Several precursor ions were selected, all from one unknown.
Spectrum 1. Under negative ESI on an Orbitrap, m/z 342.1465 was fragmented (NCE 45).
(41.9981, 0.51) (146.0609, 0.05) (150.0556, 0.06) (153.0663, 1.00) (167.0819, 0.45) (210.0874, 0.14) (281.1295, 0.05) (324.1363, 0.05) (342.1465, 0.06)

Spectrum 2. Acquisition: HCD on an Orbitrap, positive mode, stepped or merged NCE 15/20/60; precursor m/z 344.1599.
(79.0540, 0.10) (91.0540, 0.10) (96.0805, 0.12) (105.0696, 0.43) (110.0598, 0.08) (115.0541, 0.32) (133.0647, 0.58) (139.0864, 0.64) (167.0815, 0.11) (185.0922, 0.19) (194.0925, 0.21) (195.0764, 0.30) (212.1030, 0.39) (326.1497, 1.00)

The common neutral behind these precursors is 343.1538 from 342.1465 as [M-H]-, 343.1526 from 344.1599 as [M+H]+.
{"formula": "C18H21N3O4", "fragments": "from the [M-H]- precursor, 210.0874 C9H12N3O3-; 167.0819 C8H11N2O2-; 153.0663 C7H9N2O2-; 150.0556 C8H8NO2-; 41.9981 CNO-", "smiles": "O=C(CN1C(=O)NC2(CCCC2)C1=O)NC1c2ccccc2CC1O"}
